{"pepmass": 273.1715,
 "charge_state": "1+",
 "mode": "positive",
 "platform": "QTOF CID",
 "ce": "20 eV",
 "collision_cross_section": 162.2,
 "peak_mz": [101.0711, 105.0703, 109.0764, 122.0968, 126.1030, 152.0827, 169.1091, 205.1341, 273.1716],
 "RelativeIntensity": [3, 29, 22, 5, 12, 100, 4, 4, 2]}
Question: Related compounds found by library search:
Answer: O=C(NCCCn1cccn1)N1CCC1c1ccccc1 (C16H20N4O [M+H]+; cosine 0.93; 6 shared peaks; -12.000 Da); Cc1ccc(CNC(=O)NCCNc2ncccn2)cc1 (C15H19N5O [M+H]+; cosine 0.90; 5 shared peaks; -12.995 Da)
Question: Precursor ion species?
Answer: [M+H]+
Question: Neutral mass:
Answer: 272.1637
Question: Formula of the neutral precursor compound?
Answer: C15H20N4O
Question: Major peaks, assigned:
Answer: 152.0827 C7H10N3O+; 109.0764 C6H9N2+; 105.0703 C8H9+
Question: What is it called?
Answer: 1-(1-phenylethyl)-3-[3-(1H-pyrazol-1-yl)propyl]urea
Question: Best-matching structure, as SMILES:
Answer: CC(NC(=O)NCCCn1cccn1)c1ccccc1
